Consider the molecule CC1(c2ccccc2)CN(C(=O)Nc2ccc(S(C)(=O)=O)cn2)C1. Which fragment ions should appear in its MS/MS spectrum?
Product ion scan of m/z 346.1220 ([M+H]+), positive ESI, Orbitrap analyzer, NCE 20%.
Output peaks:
MZ 148.1120 INT 100 C10H14N+
MZ 346.1221 INT 79 C17H20N3O3S+
MZ 199.0172 INT 47 C7H7N2O3S+
MZ 131.0855 INT 32 C10H11+
MZ 91.0541 INT 23 C7H7+
MZ 173.0381 INT 4 C6H9N2O2S+
MZ 228.0439 INT 3 C8H10N3O3S+
